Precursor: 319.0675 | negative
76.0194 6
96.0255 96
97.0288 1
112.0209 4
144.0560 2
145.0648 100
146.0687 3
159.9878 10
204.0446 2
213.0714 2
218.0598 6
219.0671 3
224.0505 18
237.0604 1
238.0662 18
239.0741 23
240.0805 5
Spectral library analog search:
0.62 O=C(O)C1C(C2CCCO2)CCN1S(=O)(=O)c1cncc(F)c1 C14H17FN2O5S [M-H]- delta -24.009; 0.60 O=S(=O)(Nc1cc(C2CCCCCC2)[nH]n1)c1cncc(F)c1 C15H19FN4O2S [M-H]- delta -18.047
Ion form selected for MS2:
[M-H]-
Composition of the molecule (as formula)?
C14H13FN4O2S
Peak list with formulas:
224.0505 C9H10N3O2S-, 159.9878 C5H3FNO2S-, 96.0255 C5H3FN-, 76.0194 C5H2N-
Top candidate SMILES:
Cc1nc2cc(NS(=O)(=O)c3cncc(F)c3)ccc2n1C
Which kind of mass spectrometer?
Bruker timsTOF Pro 2
Which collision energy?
60 eV
Collision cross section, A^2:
174.2
